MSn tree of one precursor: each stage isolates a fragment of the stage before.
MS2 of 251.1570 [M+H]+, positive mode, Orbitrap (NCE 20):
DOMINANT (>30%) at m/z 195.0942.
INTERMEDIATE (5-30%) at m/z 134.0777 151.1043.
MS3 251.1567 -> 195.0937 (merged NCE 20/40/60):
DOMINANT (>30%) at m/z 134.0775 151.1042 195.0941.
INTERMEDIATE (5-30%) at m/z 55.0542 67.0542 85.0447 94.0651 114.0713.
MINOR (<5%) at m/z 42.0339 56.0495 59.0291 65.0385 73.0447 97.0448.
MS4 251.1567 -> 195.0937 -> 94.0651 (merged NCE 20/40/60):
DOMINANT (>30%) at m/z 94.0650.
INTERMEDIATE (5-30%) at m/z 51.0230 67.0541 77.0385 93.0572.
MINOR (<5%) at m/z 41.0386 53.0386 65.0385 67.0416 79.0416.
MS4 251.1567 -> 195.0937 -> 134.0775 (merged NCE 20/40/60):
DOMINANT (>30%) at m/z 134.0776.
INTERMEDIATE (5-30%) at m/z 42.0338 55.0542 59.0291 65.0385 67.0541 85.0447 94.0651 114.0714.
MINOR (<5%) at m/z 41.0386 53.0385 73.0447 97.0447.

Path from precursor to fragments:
C11H21F2N2O2+ -(C4H8)-> C7H13F2N2O2+ -(CH5F2NO2)-> C6H8N+
C11H21F2N2O2+ -(C4H8)-> C7H13F2N2O2+ -(CH3NO2)-> C6H10F2N+
Q: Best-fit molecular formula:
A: C11H20F2N2O2
Q: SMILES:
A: CC(C)(C)OC(=O)NCC1CCC(F)(F)CN1
